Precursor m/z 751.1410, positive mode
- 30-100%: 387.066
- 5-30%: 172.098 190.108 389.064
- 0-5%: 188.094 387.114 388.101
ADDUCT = [2M+Na]+
NEUTRAL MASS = 364.0761
FORMULA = C16H17ClN4O2S
INSTRUMENT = Bruker timsTOF Pro 2
COLLISION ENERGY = 60 eV
CCS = 261.2
